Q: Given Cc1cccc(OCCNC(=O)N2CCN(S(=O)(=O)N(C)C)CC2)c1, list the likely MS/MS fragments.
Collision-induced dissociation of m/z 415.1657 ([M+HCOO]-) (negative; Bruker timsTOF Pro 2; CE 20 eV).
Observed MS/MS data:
strong (>30%): 107.051 [C7H7O-] 192.081 [C6H14N3O2S-] 369.161 [C16H25N4O4S-]
medium (5-30%): 175.072 192.099
